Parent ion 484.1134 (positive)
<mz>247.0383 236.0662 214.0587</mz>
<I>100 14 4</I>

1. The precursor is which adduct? [M+H]+
2. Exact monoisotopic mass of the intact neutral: 483.1064
3. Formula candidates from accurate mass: C21H24Cl2FN5OS (-0.3 ppm), C24H19F2N3O4S (-0.6 ppm), C32H15F2NO2 (-2.0 ppm); 200 CHNOPSFCl formulas within 5 ppm
4. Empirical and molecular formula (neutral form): C24H19F2N3O4S
5. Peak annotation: 247.0383 C14H9F2S+, 214.0587 C14H8F2+
6. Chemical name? Baloxavir
7. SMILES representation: c1cn2c(c(O)c1=O)C(=O)N1CCOCC1N2C1c2ccccc2SCc2c1ccc(F)c2F
8. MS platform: Orbitrap ID-X
9. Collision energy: 30% (normalized)
